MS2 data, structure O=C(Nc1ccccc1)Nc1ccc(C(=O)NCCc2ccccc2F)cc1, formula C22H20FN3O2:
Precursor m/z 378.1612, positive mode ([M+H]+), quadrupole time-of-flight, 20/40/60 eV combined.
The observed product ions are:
over 30% at m/z 103.054 [C8H7+], 120.045 [C7H6NO+], 123.061 [C8H8F+], 146.024 [C8H4NO2+], 378.162 [C22H21FN3O2+].
5 to 30% at m/z 77.038 [C6H5+], 92.050 [C6H6N+], 94.065 [C6H8N+], 239.082 [C14H11N2O2+], 285.103 [C16H14FN2O2+].
up to 5% at m/z 90.034 [C6H4N+], 118.029 [C7H4NO+].
